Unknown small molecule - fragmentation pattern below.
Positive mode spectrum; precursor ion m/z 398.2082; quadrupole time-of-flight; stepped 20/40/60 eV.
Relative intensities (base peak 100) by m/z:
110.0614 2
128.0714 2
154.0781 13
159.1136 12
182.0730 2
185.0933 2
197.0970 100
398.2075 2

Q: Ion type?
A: [M+H]+
Q: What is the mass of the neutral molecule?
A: 397.2002
Q: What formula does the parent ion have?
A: C22H28N3O4+
Q: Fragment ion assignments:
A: 197.0970 C14H13O+, 159.1136 C7H15N2O2+, 154.0781 C12H10+
Q: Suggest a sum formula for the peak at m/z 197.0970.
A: C14H13O+
Q: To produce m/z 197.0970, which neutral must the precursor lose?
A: C8H15N3O3
Q: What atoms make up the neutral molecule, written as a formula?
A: C22H27N3O4
Q: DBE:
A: 11
Q: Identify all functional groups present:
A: amide, alcohol, methoxy, urea, benzene ring, pyrrolidine
Q: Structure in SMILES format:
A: CNC(=O)CC1CN(C(=O)NCc2ccc(-c3cccc(OC)c3)cc2)CC1O
